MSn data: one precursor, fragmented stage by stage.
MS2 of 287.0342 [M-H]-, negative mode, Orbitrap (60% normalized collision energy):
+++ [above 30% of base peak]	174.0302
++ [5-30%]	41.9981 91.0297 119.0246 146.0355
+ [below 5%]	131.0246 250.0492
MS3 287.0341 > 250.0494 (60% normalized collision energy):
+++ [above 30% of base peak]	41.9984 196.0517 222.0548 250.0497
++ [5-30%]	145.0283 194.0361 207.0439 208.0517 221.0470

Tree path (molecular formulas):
C13H8ClN4O2- -(ClH2)-> C13H6N4O2-
- So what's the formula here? C13H9ClN4O2
- Annotation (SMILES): O=C(Nc1ccc2[nH]c(=O)[nH]c2c1)c1ccncc1Cl
